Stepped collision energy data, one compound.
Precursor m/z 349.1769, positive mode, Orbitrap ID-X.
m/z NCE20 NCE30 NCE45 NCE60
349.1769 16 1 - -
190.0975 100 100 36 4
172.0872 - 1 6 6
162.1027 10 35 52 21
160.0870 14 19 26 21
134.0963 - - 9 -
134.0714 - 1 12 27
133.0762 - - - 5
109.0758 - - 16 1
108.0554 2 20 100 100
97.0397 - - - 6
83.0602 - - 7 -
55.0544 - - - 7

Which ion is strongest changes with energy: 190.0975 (C10H12N3O+) at the low end, 108.0554 (C5H6N3+) at the high end.
{"adduct": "[M+H]+", "fragments": "190.0975 C10H12N3O+; 162.1027 C9H12N3+; 160.0870 C9H10N3+; 134.0714 C7H8N3+; 109.0758 C6H9N2+; 108.0554 C5H6N3+", "formula": "C19H20N6O", "smiles": "O=C(Nc1ccc(-c2cnc[nH]2)cc1)C1CCN(c2cnccn2)CC1"}
